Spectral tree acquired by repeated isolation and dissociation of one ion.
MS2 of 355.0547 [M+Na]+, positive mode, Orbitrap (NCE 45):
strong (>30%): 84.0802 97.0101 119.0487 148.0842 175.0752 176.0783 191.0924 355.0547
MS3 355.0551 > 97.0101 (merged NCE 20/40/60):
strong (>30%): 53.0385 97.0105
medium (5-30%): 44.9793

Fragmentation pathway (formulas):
C16H16N2NaO2S2+ -(C11H11N2NaO2S)-> C5H5S+
1. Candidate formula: C16H16N2O2S2
2. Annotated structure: CCn1ccc2sc(C)c(C(=O)NCc3cccs3)c2c1=O
3. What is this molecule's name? 5-ETHYL-2-METHYL-4-OXO-N-[(THIOPHEN-2-YL)METHYL]-4H,5H-THIENO[3,2-C]PYRIDINE-3-CARBOXAMIDE
